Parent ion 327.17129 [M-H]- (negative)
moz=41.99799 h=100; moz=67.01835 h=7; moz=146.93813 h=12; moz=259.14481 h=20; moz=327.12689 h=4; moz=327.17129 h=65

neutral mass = 328.1787
formula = C19H24N2O3
precursor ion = C19H23N2O3-
smiles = CC(C)(C)c1ccc(C(=O)NCCCNC(=O)c2ccco2)cc1
instrument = Orbitrap ID-X
collision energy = 30% (normalized)
